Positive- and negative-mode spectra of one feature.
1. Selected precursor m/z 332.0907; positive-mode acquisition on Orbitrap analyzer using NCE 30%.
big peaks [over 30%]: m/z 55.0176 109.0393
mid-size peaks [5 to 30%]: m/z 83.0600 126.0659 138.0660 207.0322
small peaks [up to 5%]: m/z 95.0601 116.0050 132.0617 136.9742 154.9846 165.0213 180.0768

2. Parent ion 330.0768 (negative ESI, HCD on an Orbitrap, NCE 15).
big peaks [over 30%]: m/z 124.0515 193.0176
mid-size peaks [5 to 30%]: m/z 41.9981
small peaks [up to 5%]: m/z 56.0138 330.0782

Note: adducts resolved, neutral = 331.0834 from 332.0907 as [M+H]+; 331.0841 from 330.0768 as [M-H]-.
Q: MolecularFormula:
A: C15H14ClN5O2
Q: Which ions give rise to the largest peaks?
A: from the [M-H]- precursor, 193.0176 C9H6ClN2O-; 124.0515 C5H6N3O-; 41.9981 CNO-
Q: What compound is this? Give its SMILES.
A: c1c(Cl)cccc1-c1noc(CCNC(=O)c2ccnn2C)n1
